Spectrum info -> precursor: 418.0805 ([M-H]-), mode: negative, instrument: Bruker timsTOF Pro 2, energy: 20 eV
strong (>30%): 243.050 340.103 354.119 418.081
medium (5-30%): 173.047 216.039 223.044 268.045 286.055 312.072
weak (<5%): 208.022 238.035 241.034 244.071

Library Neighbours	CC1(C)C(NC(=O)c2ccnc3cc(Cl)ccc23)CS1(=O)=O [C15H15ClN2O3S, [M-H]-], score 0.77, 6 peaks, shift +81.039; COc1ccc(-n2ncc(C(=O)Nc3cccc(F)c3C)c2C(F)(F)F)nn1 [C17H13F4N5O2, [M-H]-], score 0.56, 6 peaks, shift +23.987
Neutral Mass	419.0875
Candidate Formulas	C15H16F3N5O4S (+0.6 ppm), C18H18FN5O2S2 (-2.0 ppm), C18H15F2N5O3S (+3.4 ppm); 235 CHNOPSFCl formulas within 10 ppm
Formula	C15H16F3N5O4S
Neutral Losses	O2S (sulfur dioxide) to 354.119
Rdbe	9
Smiles	COc1ccc(-n2ncc(C(=O)NC3CS(=O)(=O)C3(C)C)c2C(F)(F)F)nn1
